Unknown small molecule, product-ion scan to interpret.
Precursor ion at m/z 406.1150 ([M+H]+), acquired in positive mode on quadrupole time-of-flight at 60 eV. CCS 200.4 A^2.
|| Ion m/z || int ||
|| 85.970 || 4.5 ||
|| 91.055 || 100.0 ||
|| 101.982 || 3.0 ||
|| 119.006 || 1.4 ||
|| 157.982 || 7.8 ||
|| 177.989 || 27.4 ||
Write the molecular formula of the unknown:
C18H17F2N5O2S
Which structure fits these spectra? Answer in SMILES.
O=C(Nc1nnc(C(F)F)s1)C1CCOC1c1cnn(Cc2ccccc2)c1
